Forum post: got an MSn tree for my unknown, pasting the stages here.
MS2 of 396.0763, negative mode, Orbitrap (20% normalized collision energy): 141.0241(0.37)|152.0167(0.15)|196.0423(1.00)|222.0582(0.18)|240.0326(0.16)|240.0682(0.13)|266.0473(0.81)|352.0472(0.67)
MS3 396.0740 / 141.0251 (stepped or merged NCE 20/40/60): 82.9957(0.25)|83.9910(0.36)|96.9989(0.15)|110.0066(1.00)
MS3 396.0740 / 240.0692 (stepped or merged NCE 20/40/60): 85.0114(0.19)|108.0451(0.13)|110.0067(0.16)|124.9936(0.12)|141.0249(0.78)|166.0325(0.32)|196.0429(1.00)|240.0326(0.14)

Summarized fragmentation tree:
C17H18NO8S-, minus C11H11O7 gives C6H7NOS-
C17H18NO8S-, minus C6H4O5 gives C11H14NO3S-
Q: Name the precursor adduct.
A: [M-H]-
Q: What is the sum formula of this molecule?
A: C17H19NO8S
Q: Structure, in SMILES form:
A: Cc1oc(=O)oc1COC(=O)C1=C(C2CCCO2)SC2C(C(C)O)C(=O)N12
